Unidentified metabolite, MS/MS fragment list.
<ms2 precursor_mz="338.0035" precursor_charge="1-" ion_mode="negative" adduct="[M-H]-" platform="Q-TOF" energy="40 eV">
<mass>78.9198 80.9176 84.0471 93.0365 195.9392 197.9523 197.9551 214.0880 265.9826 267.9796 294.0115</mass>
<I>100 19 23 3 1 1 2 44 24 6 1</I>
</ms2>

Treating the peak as [M-H]- leaves a neutral of 338.0035 + 1.0073 = 339.0108 Da.
Allowing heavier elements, C14H14BrNO4 fits at +0.5 ppm (RDBE 8).
Observed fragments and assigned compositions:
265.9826 C11H9BrNO2-, loss of C3H4O2
214.0880 C13H12NO2-, loss of CHBrO2
93.0365 C6H5O-, loss of C8H8BrNO3
84.0471 C4H6NO-, loss of C10H7BrO3
78.9198 Br-, loss of C14H13NO4; bromide
Taken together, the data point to O=C(O)C1(C(=O)NC2CCOc3c(Br)cccc32)CC1 (C14H14BrNO4).
Can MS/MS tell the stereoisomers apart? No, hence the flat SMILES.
